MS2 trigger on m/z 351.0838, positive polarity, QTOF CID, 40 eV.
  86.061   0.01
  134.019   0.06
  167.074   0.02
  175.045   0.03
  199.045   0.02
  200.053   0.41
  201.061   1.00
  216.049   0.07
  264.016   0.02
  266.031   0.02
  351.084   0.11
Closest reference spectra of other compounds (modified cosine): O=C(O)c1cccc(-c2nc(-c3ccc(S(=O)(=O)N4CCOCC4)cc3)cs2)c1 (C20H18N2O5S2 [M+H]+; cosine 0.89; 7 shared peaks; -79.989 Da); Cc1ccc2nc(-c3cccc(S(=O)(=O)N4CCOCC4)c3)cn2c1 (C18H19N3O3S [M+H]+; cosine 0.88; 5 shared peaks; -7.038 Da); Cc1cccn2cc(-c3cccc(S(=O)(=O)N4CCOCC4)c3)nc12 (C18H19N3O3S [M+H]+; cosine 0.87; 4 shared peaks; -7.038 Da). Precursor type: [M+H]+. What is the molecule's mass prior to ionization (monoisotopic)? 350.0759. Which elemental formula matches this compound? C16H18N2O3S2. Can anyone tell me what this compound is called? 4-[4-(2-cyclopropyl-1,3-thiazol-4-yl)benzenesulfonyl]morpholine. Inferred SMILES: O=S(=O)(c1ccc(-c2csc(C3CC3)n2)cc1)N1CCOCC1.
